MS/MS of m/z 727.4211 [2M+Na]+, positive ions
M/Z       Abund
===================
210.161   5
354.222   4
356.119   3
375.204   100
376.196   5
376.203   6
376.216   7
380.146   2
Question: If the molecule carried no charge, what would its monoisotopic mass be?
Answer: 352.2151
Question: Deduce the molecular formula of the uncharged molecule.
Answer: C22H28N2O2
Question: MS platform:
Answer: Bruker timsTOF Pro 2
Question: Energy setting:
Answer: 40 eV
